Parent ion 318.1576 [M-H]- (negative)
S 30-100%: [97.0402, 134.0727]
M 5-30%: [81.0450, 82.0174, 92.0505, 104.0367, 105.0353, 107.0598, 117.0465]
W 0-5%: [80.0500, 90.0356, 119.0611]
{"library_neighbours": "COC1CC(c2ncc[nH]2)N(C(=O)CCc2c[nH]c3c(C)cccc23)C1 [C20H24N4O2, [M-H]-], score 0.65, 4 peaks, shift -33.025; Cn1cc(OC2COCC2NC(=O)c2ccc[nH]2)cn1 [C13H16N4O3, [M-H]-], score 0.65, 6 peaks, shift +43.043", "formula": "C15H21N5O3", "fragments": "134.0727 C7H8N3-; 117.0465 C7H5N2-; 107.0598 C6H7N2-; 97.0402 C4H5N2O-; 92.0505 C6H6N-; 90.0356 C6H4N-; 81.0450 C4H5N2-; 80.0500 C5H6N-", "smiles": "COCCn1ncc2c1C(NC(=O)c1cn(C)c(=O)[nH]1)CCC2", "instrument": "Bruker timsTOF Pro 2", "collision_energy": "60 eV"}
